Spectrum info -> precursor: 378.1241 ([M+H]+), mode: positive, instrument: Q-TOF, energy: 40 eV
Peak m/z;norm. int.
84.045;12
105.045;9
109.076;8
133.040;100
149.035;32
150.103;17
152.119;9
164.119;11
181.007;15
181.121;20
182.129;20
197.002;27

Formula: C16H19N5O4S
Smiles: CCn1cc(C2OCCC2NS(=O)(=O)c2ccc3[nH]c(=O)[nH]c3c2)cn1
